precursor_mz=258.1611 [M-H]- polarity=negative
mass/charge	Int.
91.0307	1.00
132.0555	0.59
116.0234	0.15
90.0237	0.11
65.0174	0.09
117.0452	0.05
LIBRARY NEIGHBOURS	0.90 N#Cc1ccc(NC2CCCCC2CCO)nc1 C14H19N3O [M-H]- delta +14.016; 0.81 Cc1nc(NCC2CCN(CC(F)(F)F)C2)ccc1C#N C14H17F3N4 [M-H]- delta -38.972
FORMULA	C15H21N3O
GROUPS	nitrile; pyridine
SMILES	Cc1nc(NCC2CCOC(C)(C)C2)ccc1C#N
INSTRUMENT	Bruker timsTOF Pro 2
COLLISION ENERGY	60 eV
CCS	169.7
